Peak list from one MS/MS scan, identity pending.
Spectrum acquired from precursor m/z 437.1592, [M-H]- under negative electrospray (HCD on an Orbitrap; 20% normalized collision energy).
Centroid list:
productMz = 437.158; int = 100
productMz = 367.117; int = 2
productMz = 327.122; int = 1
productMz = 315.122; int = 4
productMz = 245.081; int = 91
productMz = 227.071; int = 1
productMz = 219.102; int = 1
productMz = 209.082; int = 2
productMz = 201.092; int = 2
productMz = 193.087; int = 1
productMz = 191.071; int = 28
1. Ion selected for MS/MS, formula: C25H25O7-
2. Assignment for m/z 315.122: C18H19O5-
3. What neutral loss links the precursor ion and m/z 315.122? C7H6O2
4. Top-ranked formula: C25H26O7
5. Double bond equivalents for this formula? 13
6. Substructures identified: phenol, alcohol, benzene ring, prenyl
7. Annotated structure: C=C(C)C(O)Cc1c(O)cc(O)c2c(=O)c(CC=C(C)C)c(-c3ccc(O)cc3O)oc12
